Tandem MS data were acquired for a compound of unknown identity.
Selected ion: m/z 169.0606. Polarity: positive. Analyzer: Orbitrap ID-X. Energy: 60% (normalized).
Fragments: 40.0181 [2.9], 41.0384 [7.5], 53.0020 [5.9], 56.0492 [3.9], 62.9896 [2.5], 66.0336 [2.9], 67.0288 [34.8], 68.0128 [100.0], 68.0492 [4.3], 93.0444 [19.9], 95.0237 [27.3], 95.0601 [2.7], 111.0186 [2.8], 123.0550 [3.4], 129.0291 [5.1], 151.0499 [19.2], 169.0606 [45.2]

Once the [M+H]+ adduct is accounted for, M = 169.0606 - 1.0073 = 168.0533 Da.
2 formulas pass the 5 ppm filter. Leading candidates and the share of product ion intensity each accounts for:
C5H10F2N2S +0.3 ppm, 10%
C7H8N2O3 -1.0 ppm, 99%
Result: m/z 95.0237 explained (C4H3N2O+, C7H8N2O3); not explained (C5H10F2N2S).
The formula C7H8N2O3 best accounts for the observed fragments, at -1.0 ppm and RDBE 5.
Explaining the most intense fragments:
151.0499 C7H7N2O2+, loss of water (H2O)
129.0291 C4H5N2O3+, loss of C3H4
123.0550 C6H7N2O+, loss of formic acid (or H2O + CO) (CH2O2)
95.0237 C4H3N2O+, loss of C3H6O2
93.0444 C5H5N2+, loss of C2H4O3
67.0288 C3H3N2+, loss of C4H6O3
41.0384 C3H5+, loss of C4H4N2O3
Substructure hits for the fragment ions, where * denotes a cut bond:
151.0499 *C(=O)c1cc2n(n1)CCCO2
129.0291 *Oc1cc(C(=O)O)nn1*
123.0550 *c1cc2n(n1)CCCO2
Formula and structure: C7H8N2O3; O=C(O)c1cc2n(n1)CCCO2
